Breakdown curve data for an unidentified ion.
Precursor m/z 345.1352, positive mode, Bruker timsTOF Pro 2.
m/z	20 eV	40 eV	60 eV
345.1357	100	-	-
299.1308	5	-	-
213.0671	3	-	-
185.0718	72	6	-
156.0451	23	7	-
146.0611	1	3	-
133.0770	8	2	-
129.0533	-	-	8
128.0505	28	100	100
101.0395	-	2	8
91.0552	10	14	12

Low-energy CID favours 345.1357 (C20H17N4O2+), whereas high-energy CID favours 128.0505 (C9H6N+).
ADDUCT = [M+H]+
FORMULA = C20H16N4O2
SMILES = O=C(NCc1nc(Cc2ccccc2)no1)c1ccc2ccccc2n1
NAME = N-[(3-benzyl-1,2,4-oxadiazol-5-yl)methyl]quinoline-2-carboxamide
